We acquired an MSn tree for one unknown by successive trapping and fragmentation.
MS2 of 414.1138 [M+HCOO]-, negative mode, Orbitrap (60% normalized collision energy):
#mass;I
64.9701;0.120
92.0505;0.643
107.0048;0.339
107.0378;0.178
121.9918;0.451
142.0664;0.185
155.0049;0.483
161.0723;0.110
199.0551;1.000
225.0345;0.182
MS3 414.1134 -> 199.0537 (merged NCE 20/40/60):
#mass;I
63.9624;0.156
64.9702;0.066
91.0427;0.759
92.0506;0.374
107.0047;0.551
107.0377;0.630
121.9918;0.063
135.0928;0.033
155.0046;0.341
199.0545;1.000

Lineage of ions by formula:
C20H20N3O5S- -(C12H9NO3)-> C8H11N2O2S-
Composition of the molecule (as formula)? C19H19N3O3S. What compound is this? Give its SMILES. c1cc(NC(=O)Nc2ccc(S(=O)(=O)NCC)cc2)c2ccccc2c1.
